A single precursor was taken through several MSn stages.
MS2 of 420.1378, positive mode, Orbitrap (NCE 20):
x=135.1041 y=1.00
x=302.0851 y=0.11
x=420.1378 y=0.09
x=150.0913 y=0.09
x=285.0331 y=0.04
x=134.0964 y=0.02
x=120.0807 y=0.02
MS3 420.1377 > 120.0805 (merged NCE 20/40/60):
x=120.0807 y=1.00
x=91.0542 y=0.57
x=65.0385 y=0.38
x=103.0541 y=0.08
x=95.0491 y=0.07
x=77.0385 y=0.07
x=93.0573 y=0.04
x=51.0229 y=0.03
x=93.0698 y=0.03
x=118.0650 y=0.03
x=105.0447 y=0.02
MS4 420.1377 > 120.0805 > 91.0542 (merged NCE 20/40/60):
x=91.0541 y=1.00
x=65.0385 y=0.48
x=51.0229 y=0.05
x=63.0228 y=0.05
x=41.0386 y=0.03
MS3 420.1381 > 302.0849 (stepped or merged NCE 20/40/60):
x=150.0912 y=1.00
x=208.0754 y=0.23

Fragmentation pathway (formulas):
C23H22N3O3S+ -(C15H12N2O3S)-> C8H10N+ -(CH3N)-> C7H7+
Question: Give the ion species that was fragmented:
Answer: [M+H]+
Question: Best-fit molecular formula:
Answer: C23H21N3O3S
Question: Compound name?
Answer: N-(2-ETHYLPHENYL)-N-METHYL-2-(3-PHENYL-1,2,4-OXADIAZOL-5-YL)BENZENE-1-SULFONAMIDE
Question: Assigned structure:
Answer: CCc1ccccc1N(C)S(=O)(=O)c1ccccc1-c1nc(-c2ccccc2)no1
